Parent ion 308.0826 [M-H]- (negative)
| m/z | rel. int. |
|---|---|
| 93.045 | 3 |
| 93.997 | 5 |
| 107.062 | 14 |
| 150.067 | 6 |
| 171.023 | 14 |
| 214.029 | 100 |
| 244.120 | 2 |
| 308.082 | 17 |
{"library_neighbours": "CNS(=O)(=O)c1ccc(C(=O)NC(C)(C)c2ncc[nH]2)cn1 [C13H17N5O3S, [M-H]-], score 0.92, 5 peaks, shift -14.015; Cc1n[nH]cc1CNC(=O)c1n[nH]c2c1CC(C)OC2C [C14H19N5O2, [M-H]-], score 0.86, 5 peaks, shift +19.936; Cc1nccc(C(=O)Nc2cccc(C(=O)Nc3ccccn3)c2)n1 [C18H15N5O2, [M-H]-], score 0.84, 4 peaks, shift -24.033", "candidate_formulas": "C12H15N5O3S (+1.0 ppm), C8H19F3N3O2PS (+3.6 ppm), C10H17F5NO2P (-5.9 ppm), C11H17ClF5NO (-6.5 ppm); 50 CHNOPSFCl formulas within 10 ppm", "formula": "C12H15N5O3S", "fragments": "214.029 C7H8N3O3S-, 171.023 C6H7N2O2S-, 93.997 CH4NO2S-", "groups": "amide, sulfonamide, pyridine, pyrazole", "smiles": "CNS(=O)(=O)c1ccc(C(=O)NC(C)c2cc[nH]n2)cn1", "instrument": "Bruker timsTOF Pro 2", "collision_energy": "stepped 20/40/60 eV", "ccs": "171.2"}
